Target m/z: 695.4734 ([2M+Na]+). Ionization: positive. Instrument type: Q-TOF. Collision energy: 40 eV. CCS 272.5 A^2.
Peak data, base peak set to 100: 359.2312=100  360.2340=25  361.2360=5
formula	C19H32N2O3
fragments	359.2312 C19H32N2NaO3+
